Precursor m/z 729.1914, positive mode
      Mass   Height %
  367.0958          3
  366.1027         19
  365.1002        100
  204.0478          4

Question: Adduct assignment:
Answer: [2M+H]+
Question: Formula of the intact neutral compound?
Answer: C17H20N2O3S2
Question: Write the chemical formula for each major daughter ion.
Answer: 204.0478 C11H10NOS+
Question: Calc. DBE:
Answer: 9
Question: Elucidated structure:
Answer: C1SCCN(C(=O)c2sc3nc(C)cc(C)c3c2C)C1CC(=O)O
Question: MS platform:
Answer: Bruker timsTOF Pro 2
Question: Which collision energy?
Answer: 20/40/60 eV combined
Question: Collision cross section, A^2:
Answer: 249.5
